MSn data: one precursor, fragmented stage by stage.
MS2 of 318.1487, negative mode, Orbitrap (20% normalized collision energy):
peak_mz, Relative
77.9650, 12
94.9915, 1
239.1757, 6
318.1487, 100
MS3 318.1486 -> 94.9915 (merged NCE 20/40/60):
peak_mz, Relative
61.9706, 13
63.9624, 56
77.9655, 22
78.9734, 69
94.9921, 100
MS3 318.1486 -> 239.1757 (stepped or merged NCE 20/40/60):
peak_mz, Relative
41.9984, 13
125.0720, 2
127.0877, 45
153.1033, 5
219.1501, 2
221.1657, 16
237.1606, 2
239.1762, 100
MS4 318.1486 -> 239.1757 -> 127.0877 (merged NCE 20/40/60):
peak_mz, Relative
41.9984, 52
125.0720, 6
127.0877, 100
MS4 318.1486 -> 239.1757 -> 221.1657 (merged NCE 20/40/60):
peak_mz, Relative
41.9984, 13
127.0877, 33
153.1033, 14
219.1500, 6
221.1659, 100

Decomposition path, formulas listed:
C13H24N3O4S- -(C13H21NO2)-> H3N2O2S-
C13H24N3O4S- -(HNO2S)-> C13H23N2O2- -(C7H12O)-> C6H11N2O-
C13H24N3O4S- -(HNO2S)-> C13H23N2O2- -(H2O)-> C13H21N2O-
- What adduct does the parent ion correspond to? [M-H]-
- Candidate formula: C13H25N3O4S
- Proposed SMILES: NS(=O)(=O)N1CCC(C(=O)NC2CCC(CO)CC2)CC1
